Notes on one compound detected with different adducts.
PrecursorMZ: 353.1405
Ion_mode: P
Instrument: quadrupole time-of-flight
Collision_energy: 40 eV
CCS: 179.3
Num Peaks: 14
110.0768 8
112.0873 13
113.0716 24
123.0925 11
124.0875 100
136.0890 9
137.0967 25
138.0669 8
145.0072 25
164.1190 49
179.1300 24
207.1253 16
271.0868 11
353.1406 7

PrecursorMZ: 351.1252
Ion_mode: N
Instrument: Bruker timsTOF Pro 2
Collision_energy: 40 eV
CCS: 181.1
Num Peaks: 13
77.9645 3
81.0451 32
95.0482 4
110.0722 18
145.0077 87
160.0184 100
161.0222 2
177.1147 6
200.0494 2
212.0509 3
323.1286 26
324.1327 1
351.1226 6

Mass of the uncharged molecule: 352.1332 from 353.1405 as [M+H]+, 352.1325 from 351.1252 as [M-H]-.
Question: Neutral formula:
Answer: C14H20N6O3S
Question: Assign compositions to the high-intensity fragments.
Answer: from the [M-H]- precursor, 323.1286 C13H19N6O2S-, 160.0184 C4H6N3O2S-, 145.0077 C4H5N2O2S-, 110.0722 C5H8N3-, 81.0451 C4H5N2-
Question: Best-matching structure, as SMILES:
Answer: Cc1cc(N2CCCC(NS(=O)(=O)c3ccnn3C)C2=O)n(C)n1
